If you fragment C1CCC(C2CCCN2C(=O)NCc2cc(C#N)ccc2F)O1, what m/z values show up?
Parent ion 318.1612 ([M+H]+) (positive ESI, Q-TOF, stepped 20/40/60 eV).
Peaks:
strong (>30%): 124.113 140.108 142.123 168.103 318.162
medium (5-30%): 70.065 79.054 82.065 83.073 96.081 109.089 125.097 134.041
weak (<5%): 77.039 80.050 81.070 91.054 95.086 97.065 122.097
CCS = 172.7
